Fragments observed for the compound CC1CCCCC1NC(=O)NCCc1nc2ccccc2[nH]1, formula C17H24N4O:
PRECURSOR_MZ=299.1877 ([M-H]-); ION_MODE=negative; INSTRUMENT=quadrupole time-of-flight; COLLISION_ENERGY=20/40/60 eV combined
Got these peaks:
-----
130.0538|125 <C8H6N2->
131.0618|621 <C8H7N2->
160.0876|999 <C9H10N3->
-----
